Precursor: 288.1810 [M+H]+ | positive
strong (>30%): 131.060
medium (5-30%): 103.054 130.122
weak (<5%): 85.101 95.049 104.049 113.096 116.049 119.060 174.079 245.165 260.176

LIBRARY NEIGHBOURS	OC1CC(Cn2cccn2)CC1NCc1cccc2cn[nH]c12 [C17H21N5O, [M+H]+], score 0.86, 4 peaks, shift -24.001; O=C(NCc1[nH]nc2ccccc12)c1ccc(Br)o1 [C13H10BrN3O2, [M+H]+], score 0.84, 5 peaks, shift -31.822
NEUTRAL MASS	287.1746
CANDIDATE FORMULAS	C10H21F4N5 (+1.4 ppm), C15H29NS2 (-1.5 ppm), C14H25NO5 (+1.6 ppm), C15H21N5O (-3.1 ppm), C7H23ClFN9 (-4.1 ppm)
FORMULA	C15H21N5O
FRAGMENTS	130.122 C7H16NO+
GROUPS	amide; benzene ring
SMILES	C(=O)(CC(C)CCC)NCc1ccc(-c2nn[nH]n2)cc1
INSTRUMENT	Orbitrap ID-X
COLLISION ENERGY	NCE 30
